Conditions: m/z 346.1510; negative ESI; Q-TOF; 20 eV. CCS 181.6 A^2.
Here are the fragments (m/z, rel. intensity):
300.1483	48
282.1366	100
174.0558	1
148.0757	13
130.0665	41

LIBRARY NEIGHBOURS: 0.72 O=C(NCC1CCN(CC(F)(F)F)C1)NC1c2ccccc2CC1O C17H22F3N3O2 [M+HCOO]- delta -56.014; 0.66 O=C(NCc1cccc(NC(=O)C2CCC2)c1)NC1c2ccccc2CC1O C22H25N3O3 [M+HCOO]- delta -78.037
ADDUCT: [M+HCOO]-
FORMULA: C15H19N5O2
PRECURSOR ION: C16H20N5O4-
RDBE: 9
NAME: 3-[(1R,2S)-2-hydroxy-2,3-dihydro-1H-inden-1-yl]-1-[3-(1H-1,2,4-triazol-1-yl)propyl]urea
SMILES: c1ccc2c(c1)C(NC(=O)NCCCn1cncn1)C(O)C2
